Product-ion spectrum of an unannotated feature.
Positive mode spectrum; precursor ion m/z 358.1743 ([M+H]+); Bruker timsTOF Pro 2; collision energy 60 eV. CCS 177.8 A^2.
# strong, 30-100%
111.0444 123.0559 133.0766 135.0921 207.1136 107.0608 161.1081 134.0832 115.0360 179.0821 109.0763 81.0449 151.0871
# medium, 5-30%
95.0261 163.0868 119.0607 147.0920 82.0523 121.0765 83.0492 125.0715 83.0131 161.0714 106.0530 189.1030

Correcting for [M+H]+, the parent compound comes out at 358.1743 - 1.0073 = 357.1670 Da.
Accurate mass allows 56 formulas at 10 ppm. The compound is C17H22F3N3O2 (+1.7 ppm, 7 rings plus double bonds).
Fragment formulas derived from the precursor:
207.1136 C11H15N2O2+, loss of C6H8F3N
179.0821 C9H11N2O2+, loss of C8H12F3N
151.0871 C8H11N2O+, loss of C9H12F3NO
135.0921 C8H11N2+, loss of C9H12F3NO2
134.0832 C8H10N2+, loss of C9H13F3NO2
111.0444 C6H7O2+, loss of C11H16F3N3
109.0763 C6H9N2+, loss of C11H14F3NO2
107.0608 C6H7N2+, loss of C11H16F3NO2
81.0449 C4H5N2+, loss of C13H18F3NO2
Interpreted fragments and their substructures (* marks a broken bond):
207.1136 *C(=O)C1CCCOC1c1nccn1CC
179.0821 *C(=O)C1CCCOC1c1nccn1*
111.0444 *C(=O)C1CCCOC1*
109.0763 *C(*)c1nccn1CC
Identified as 1-[(2R,3R)-2-(1-ethyl-1H-imidazol-2-yl)oxane-3-carbonyl]-4-(trifluoromethyl)-1,2,3,6-tetrahydropyridine (C17H22F3N3O2); SMILES: CCn1ccnc1C1OCCCC1C(=O)N1CC=C(C(F)(F)F)CC1
